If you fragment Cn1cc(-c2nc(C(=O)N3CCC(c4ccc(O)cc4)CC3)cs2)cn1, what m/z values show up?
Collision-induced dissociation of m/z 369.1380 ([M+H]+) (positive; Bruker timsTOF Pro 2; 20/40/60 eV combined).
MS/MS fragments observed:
peakList = [(120.057,40),(137.017,2,"C6H5N2S+"),(164.028,20,"C7H6N3S+"),(192.023,97,"C8H6N3OS+"),(210.034,4),(369.139,100,"C19H21N4O2S+")]
